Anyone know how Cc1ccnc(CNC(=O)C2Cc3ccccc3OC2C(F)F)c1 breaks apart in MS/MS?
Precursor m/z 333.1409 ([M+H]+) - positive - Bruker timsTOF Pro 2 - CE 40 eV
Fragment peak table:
	106.0656, 100 C7H8N+
	183.0623, 40 C10H9F2O+
	123.0924, 37
	163.0562, 15
	212.1080, 14
	135.0611, 13
	315.1317, 9 C18H17F2N2O+
	77.0392, 9
Collision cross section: 175.1
